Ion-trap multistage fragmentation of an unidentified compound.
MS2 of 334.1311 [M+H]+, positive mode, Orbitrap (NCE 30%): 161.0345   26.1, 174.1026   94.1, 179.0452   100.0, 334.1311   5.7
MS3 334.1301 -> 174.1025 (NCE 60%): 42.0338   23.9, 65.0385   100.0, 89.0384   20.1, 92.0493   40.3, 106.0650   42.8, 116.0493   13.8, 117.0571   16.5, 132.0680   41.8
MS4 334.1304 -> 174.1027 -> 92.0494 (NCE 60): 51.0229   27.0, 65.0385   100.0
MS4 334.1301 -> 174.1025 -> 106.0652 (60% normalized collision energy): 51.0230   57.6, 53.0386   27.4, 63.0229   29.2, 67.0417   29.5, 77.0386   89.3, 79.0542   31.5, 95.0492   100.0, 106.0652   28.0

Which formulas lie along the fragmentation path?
C18H16N5O2+ -(C8H4N2O2)-> C10H12N3+ -(C4H6N2)-> C6H6N+
formula: C18H15N5O2
smiles: Cc1ccn(-c2cccc(NC(=O)c3cc(-c4ccoc4)n[nH]3)c2)n1
